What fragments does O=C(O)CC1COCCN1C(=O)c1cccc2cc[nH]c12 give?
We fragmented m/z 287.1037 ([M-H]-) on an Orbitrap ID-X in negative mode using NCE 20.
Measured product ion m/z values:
tall: [101.024	185.071	243.113	287.103]
medium: [57.034	203.082]
short: [160.040]
